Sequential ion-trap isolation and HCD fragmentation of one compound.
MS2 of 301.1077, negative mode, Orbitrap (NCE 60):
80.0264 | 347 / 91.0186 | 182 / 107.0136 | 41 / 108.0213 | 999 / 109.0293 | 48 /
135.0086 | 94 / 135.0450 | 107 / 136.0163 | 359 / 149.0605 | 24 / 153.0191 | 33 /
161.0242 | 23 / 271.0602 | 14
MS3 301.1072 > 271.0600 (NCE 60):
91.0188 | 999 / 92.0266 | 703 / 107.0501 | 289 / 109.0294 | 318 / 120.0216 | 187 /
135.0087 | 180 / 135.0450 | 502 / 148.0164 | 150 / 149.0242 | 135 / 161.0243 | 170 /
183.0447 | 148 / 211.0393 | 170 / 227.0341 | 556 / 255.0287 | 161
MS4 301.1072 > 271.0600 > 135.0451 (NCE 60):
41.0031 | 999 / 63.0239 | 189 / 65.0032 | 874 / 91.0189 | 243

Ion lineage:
C17H17O5- -(C2H6)-> C15H11O5- -(C7H4O3)-> C8H7O2-
{"adduct": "[M-H]-", "formula": "C17H18O5", "class": "Phenylpropanoids and polyketides / Alpha-methyldeoxybenzoin flavonoids", "smiles": "COc1cc(OC)cc(C(C)C(=O)c2ccc(O)cc2O)c1"}
